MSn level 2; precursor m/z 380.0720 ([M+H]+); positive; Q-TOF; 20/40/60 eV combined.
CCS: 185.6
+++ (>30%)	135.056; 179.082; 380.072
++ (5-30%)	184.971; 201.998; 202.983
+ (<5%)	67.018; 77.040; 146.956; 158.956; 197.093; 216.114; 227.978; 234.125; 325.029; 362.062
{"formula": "C15H18BrN5O2", "precursor_ion": "C15H19BrN5O2+", "fragments": "184.971 C6H6BrN2+; 179.082 C9H11N2O2+; 135.056 C7H7N2O+", "smiles": "CC1Cc2c(C(=O)N3CC(n4cc(Br)cn4)C3)n[nH]c2C(C)O1"}
